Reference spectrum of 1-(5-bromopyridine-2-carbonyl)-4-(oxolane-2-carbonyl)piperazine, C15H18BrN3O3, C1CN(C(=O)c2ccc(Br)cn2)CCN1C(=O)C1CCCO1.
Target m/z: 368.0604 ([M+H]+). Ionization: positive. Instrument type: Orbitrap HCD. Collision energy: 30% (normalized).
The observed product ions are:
71.049/999 "C4H7O+";142.086/21 "C7H12NO2+";201.950/24;226.982/389 "C8H8BrN2O+";252.014/27 "C10H11BrN3+";270.024/827 "C10H13BrN3O+";368.060/42 "C15H19BrN3O3+"
